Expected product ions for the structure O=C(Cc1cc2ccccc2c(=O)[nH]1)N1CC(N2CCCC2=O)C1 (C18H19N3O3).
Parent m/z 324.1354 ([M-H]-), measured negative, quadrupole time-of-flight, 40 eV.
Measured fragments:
TALL (over 30%): 184.041 [C11H6NO2-] | MEDIUM (5 to 30%): 84.046 [C4H6NO-]; 140.051 [C10H6N-]; 158.061 [C10H8NO-]
